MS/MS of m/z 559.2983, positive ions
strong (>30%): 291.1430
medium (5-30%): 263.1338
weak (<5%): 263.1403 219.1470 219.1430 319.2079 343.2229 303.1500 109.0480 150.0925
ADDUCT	[2M+Na]+
NEUTRAL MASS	268.1535
FORMULA	C12H20N4O3
FRAGMENTS	291.1430 C12H20N4NaO3+
SMILES	COC(=O)c1cn(CC(=O)NC(C)C(C)(C)C)nn1
INSTRUMENT	Bruker timsTOF Pro 2
COLLISION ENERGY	stepped 20/40/60 eV
CCS	250.3
